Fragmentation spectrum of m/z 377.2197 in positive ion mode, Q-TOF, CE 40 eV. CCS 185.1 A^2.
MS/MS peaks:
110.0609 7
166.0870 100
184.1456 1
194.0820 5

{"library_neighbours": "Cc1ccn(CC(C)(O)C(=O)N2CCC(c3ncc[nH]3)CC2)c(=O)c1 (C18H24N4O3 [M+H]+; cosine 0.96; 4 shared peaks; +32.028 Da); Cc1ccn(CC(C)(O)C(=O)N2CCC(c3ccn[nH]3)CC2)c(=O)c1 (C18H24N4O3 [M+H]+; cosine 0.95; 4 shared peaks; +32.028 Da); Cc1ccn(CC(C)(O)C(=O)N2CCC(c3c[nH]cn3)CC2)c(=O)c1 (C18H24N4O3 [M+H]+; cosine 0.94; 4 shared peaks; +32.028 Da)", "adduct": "[M+H]+", "neutral_mass": "376.2111", "formula": "C19H28N4O4", "smiles": "Cc1ccn(CC(C)(O)C(=O)N2CCC(N3CCCNC3=O)CC2)c(=O)c1"}
